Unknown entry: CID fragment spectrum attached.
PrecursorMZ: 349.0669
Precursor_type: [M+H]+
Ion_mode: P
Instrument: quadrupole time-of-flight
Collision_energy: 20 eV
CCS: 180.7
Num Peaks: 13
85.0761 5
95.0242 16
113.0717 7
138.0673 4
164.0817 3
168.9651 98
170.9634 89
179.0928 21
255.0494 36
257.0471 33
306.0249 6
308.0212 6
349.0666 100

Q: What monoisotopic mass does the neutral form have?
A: 348.0586
Q: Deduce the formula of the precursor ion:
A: C15H18BrN4O+
Q: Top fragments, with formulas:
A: 255.0494 C11H16BrN2+; 179.0928 C8H11N4O+; 168.9651 C7H6Br+
Q: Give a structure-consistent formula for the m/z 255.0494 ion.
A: C11H16BrN2+
Q: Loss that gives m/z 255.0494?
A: C4H2N2O
Q: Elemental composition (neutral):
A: C15H17BrN4O
Q: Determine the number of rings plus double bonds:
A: 9
Q: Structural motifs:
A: amide, tertiary amine, benzene ring, piperazine, pyrazole, aryl bromide
Q: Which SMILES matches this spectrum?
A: c1n[nH]cc1C(=O)N1CCN(Cc2ccc(Br)cc2)CC1
